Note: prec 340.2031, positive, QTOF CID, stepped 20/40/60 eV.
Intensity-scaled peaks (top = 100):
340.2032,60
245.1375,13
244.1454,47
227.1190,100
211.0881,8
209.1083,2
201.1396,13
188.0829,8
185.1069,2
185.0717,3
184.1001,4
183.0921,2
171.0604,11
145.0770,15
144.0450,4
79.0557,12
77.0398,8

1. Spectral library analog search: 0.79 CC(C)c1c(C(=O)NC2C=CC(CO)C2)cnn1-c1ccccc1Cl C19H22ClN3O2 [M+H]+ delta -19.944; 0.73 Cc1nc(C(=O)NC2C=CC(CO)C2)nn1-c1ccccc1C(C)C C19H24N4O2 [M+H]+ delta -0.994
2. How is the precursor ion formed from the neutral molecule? [M+H]+
3. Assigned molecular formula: C20H25N3O2
4. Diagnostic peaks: 77.0398 = phenyl
5. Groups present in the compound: amide; alcohol; benzene ring; pyrazole
6. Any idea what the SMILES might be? CC(C)(C)c1nn(-c2ccccc2)cc1C(=O)NC1C=CC(CO)C1
7. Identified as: 3-tert-butyl-N-[(1S,4R)-4-(hydroxymethyl)cyclopent-2-en-1-yl]-1-phenyl-1H-pyrazole-4-carboxamide
